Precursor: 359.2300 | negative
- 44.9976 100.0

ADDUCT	[M+HCOO]-
FORMULA	C15H30N4O3
SMILES	COCCNC(=O)NCC1CCN(C(=O)NC(C)(C)C)CC1
INSTRUMENT	Orbitrap ID-X
COLLISION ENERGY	15% (normalized)
